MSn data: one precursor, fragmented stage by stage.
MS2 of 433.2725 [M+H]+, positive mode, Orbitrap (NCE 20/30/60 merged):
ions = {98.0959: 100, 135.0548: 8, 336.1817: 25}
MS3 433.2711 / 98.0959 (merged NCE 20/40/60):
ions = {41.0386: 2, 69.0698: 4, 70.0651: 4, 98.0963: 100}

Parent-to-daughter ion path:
C25H33N6O+, minus C19H21N5O gives C6H12N+
{"formula": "C25H32N6O", "class": "Piperazines", "smiles": "CN1CCN(c2ccc(-n3cc(-c4ccncc4OCC4CCNCC4)cn3)cc2)CC1", "name": "MELK-8a"}
